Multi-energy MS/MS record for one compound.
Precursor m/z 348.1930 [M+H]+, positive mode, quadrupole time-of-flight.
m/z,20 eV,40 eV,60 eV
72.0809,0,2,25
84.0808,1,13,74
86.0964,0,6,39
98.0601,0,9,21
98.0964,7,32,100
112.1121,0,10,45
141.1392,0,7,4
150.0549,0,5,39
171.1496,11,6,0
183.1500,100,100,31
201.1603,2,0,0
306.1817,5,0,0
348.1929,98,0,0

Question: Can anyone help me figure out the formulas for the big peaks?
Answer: 183.1500 C10H19N2O+, 171.1496 C9H19N2O+, 150.0549 C8H8NO2+
Question: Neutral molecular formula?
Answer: C18H25N3O4
Question: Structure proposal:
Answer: CC(C(=O)Nc1ccc2c(c1)OCO2)N1CCCCCNC(=O)CC1
Question: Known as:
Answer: N-(1,3-dioxaindan-5-yl)-2-(4-oxo-1,5-diazecan-1-yl)propanamide
